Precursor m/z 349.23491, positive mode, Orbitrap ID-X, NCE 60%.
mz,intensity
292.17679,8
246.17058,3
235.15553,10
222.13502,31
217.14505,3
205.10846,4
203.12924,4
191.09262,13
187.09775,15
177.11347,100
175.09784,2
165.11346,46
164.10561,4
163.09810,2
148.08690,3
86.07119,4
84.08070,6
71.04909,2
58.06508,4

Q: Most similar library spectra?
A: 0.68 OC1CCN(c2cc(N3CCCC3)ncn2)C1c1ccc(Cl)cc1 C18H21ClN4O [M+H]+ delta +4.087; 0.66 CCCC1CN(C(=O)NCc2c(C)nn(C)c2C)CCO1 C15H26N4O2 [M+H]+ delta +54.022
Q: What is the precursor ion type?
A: [M+H]+
Q: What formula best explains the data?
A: C17H28N6O2
Q: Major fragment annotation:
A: 222.13502 C10H16N5O+; 191.09262 C9H11N4O+; 187.09775 C10H11N4+; 177.11347 C9H13N4+; 165.11346 C8H13N4+
Q: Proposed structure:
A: CCCC(=O)NCC(=O)Nc1c(C)nc(N2CCN(C)CC2)nc1C
